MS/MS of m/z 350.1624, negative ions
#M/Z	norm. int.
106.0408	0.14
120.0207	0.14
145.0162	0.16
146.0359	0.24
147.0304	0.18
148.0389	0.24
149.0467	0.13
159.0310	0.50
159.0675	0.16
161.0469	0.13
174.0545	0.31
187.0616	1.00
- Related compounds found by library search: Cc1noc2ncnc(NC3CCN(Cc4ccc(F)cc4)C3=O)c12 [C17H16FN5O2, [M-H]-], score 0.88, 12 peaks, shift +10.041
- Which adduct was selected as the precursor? [M-H]-
- Monoisotopic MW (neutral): 351.1695
- Give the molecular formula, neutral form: C19H21N5O2
- Annotate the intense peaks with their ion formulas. 187.0616 C9H7N4O-, 159.0675 C8H7N4-, 159.0310 C7H3N4O-, 147.0304 C6H3N4O-, 146.0359 C7H4N3O-, 145.0162 C6HN4O-, 120.0207 C5H2N3O-, 106.0408 C5H4N3-
- For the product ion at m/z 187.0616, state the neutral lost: C10H13NO
- Please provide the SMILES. c12c(C)noc1ncnc2NC1CCN(c2c(C)cc(C)cc2C)C1=O
- MS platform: Bruker timsTOF Pro 2
- Collision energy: 60 eV
- CCS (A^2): 188.3
